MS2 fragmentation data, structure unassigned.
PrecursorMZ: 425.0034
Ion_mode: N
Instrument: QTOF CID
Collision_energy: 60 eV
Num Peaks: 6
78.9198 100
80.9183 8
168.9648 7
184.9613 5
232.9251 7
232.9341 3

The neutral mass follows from [M-H]- as 425.0034 + 1.0073 = 426.0107 Da.
The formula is C14H15BrN6O3S (-0.7 ppm, RDBE 10).
Proposed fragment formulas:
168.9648 C7H6Br-, loss of C7H8N6O3S
78.9198 Br-, loss of C14H14N6O3S; bromide
The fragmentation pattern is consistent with Cc1nc(Cn2nnc(NS(=O)(=O)c3ccc(Br)c(C)c3)c2C)no1, formula C14H15BrN6O3S.
